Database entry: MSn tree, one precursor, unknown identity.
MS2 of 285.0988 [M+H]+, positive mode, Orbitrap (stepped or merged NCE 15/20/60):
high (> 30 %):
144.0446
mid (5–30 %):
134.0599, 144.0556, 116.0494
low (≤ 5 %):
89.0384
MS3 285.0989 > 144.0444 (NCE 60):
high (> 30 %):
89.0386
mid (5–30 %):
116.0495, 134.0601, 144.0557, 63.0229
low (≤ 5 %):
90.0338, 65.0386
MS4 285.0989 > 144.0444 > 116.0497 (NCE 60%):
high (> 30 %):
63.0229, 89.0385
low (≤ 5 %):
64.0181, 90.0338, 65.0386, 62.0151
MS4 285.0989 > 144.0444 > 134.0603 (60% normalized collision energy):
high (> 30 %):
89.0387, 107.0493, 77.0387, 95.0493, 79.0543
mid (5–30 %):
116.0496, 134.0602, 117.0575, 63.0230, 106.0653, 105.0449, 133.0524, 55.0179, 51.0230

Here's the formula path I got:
C14H13N4O3+ -(C5H7N3O2)-> C9H6NO+ -(CO)-> C8H6N+
1. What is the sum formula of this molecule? C14H12N4O3
2. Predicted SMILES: COC(=O)c1[nH]ncc1NC(=O)c1ccc2cc[nH]c2c1
